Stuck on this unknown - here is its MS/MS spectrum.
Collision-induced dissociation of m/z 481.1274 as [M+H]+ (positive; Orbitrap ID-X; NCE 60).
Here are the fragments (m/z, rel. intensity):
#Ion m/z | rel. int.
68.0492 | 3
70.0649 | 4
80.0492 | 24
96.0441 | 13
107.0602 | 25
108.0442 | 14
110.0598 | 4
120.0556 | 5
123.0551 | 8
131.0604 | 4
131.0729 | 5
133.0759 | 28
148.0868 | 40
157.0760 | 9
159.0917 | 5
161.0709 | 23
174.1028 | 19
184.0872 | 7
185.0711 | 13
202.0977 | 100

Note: [M+H]+ assumed; M = 481.1274 - 1.0073 = 480.1201 Da.
Mass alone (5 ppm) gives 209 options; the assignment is C22H23ClF2N4O2S, error +0.6 ppm, RDBE 12.
Given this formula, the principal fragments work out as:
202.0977 C11H12N3O+, loss of C11H12ClF2NOS
185.0711 C11H9N2O+, loss of C11H15ClF2N2OS
174.1028 C10H12N3+, loss of C12H12ClF2NO2S
148.0868 C8H10N3+, loss of C14H14ClF2NO2S
133.0759 C8H9N2+, loss of C14H15ClF2N2O2S
108.0442 C6H6NO+, loss of C16H18ClF2N3OS
107.0602 C6H7N2+, loss of C16H17ClF2N2O2S
96.0441 C5H6NO+, loss of C17H18ClF2N3OS
80.0492 C5H6N+, loss of C17H18ClF2N3O2S
Candidate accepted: Cc1nn(-c2ncccc2CO)cc1CN1CCC2(CC1)OCC(F)(F)c1cc(Cl)sc12, C22H23ClF2N4O2S.
